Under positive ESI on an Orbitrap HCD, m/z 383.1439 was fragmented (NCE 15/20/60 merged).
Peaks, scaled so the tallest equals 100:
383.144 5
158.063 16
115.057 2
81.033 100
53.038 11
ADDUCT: [M+H]+
FORMULA: C21H22N2O3S
PRECURSOR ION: C21H23N2O3S+
SMILES: c1coc(CSCC2CCN(C(=O)c3cc(-c4ccccc4)on3)CC2)c1
